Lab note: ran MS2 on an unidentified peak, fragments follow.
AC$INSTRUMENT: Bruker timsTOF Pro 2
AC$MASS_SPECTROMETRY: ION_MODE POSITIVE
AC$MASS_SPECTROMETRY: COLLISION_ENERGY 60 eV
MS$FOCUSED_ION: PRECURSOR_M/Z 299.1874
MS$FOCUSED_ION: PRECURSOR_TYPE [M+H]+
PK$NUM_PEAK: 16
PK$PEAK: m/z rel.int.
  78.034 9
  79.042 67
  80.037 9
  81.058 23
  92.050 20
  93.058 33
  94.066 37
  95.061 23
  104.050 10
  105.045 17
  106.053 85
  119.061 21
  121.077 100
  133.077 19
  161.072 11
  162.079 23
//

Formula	C17H22N4O
Smiles	O=C(c1cc(N(C)C)ccn1)N(C)c1ccccc1N(C)C
